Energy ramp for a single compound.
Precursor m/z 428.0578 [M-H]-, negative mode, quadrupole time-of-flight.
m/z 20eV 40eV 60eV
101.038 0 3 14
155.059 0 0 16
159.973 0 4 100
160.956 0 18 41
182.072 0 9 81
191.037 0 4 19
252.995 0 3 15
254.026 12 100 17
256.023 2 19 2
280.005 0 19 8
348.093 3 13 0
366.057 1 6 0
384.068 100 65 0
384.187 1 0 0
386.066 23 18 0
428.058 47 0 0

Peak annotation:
384.068 C20H16Cl2N3O-, 348.093 C20H15ClN3O-, 280.005 C12H8Cl2N3O-, 254.026 C11H10Cl2N3-, 101.038 C8H5-
Composition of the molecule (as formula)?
C21H17Cl2N3O3
Assigned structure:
Cc1nn(-c2ccc(Cl)c(Cl)c2)c(NC(=O)C2Cc3ccccc3C(=O)O2)c1C
Common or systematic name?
N-[1-(3,4-dichlorophenyl)-3,4-dimethyl-1H-pyrazol-5-yl]-1-oxo-3,4-dihydro-1H-2-benzopyran-3-carboxamide
